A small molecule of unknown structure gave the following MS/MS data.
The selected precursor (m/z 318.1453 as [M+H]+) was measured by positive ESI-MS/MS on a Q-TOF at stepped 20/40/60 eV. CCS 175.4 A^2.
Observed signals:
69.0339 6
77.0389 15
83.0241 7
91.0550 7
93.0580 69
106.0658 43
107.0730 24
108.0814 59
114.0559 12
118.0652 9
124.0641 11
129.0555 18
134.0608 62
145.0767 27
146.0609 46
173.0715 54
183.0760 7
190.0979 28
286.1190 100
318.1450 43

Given [M+H]+, one obtains M = 318.1453 - 1.0073 = 317.1380 Da.
10 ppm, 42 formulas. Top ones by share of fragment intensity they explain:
C16H19N3O4 +1.5 ppm, 100%
C10H20N7O3P +4.7 ppm, 91%
C9H16FN9O3 +6.3 ppm, 100%
Result: C16H19N3O4 (+1.5 ppm, RDBE 9). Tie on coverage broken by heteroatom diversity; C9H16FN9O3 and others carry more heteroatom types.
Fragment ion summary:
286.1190 C15H16N3O3+, loss of methanol (CH4O)
190.0979 C10H12N3O+, loss of C6H8O3
146.0609 C9H8NO+, loss of C7H12N2O3
134.0608 C8H8NO+, loss of C8H12N2O3
108.0814 C7H10N+, loss of C9H10N2O4
106.0658 C7H8N+, loss of C9H12N2O4
93.0580 C6H7N+, loss of C10H13N2O4
Q: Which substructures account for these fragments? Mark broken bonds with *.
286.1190 *C(=O)CC(C)c1nc(CC(=O)N(C)c2ccccc2)no1
146.0609 *CC(=O)N(C)c1ccccc1
134.0608 *C(=O)N(C)c1ccccc1
108.0814 *N(C)c1ccccc1
Structure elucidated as COC(=O)CC(C)c1nc(CC(=O)N(C)c2ccccc2)no1; its formula is C16H19N3O4.
